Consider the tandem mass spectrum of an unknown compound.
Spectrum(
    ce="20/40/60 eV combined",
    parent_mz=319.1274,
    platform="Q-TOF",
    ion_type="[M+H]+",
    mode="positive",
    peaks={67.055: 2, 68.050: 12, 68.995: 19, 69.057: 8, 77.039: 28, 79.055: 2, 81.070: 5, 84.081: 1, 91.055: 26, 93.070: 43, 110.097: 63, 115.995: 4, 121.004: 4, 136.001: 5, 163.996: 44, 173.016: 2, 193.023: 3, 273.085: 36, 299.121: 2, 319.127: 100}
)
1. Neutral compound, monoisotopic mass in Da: 318.1191
2. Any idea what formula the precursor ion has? C14H18F3N2O3+
3. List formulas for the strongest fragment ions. 273.085 C12H12F3N2O2+, 163.996 C5HF3NO2+, 110.097 C7H12N+, 93.070 C7H9+, 77.039 C6H5+
4. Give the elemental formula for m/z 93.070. C7H9+
5. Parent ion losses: C2H6O (ethanol) to 273.085
6. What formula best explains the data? C14H17F3N2O3
7. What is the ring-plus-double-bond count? 6
8. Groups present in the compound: amide; pyrrolidine; trifluoromethyl
9. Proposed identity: 2-ethoxy-6-[3-(trifluoromethyl)-1,2-oxazole-4-carbonyl]-6-azaspiro[3.4]octane
10. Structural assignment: FC(F)(F)c1nocc1C(=O)N1CCC2(CC(OCC)C2)C1
